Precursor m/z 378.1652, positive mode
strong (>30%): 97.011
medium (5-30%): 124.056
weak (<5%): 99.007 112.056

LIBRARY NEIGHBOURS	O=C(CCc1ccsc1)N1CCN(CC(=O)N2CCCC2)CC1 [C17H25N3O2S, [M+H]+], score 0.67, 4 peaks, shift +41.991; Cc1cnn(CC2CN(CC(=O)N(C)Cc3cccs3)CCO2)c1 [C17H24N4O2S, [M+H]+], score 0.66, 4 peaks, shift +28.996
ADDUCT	[M+H]+
FORMULA	C19H24FN3O2S
SMILES	c1cc(F)ccc1NC(=O)CN(CC(=O)NCc1cccs1)C(C)(C)C
INSTRUMENT	Bruker timsTOF Pro 2
COLLISION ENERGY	60 eV
CCS	192.9
